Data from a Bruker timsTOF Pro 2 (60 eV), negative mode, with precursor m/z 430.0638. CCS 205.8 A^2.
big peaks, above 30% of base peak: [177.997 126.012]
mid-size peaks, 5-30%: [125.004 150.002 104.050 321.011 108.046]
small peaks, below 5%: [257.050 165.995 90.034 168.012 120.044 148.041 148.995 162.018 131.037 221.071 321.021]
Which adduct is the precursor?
[M-H]-
Deduce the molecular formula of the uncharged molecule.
C20H18ClN3O4S
Ion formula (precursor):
C20H17ClN3O4S-
Structure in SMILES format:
Cc1ccc(NC(=O)c2cc(C3CC3)on2)cc1S(=O)(=O)Nc1ccccc1Cl
So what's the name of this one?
N-{3-[(2-chlorophenyl)sulfamoyl]-4-methylphenyl}-5-cyclopropyl-1,2-oxazole-3-carboxamide
